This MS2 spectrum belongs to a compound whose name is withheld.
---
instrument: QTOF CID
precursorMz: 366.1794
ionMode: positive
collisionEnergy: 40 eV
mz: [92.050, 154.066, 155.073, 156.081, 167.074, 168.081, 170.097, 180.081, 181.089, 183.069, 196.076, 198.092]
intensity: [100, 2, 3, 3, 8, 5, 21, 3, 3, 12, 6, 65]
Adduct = [M+H]+
Neutral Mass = 365.1715
Precursor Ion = C19H23F3N3O+
Fragments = 198.092 C13H12NO+, 183.069 C12H9NO+, 92.050 C6H6N+
Formula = C19H22F3N3O
Rdbe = 9
Name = N-({2-[(pyridin-3-yl)methoxy]phenyl}methyl)-1-(2,2,2-trifluoroethyl)pyrrolidin-3-amine
Smiles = FC(F)(F)CN1CCC(NCc2ccccc2OCc2cccnc2)C1
